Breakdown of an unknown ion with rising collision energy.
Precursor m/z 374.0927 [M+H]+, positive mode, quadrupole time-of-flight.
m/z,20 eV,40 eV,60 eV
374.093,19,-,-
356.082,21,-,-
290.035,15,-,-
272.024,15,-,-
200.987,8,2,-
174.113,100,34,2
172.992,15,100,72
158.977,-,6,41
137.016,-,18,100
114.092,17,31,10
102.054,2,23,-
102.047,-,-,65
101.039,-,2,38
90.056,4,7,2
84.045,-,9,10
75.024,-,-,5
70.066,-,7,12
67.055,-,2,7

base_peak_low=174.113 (C8H16NO3+); base_peak_high=137.016 (C8H6Cl+)
What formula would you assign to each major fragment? 356.082 C17H20Cl2NO3+, 290.035 C12H14Cl2NO3+, 272.024 C12H12Cl2NO2+, 174.113 C8H16NO3+, 172.992 C8H7Cl2+, 158.977 C7H5Cl2+, 137.016 C8H6Cl+, 114.092 C6H12NO+
Neutral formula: C17H21Cl2NO4
Q: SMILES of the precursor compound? O=C(O)CCN(C(=O)CCc1cccc(Cl)c1Cl)C1CCOCC1
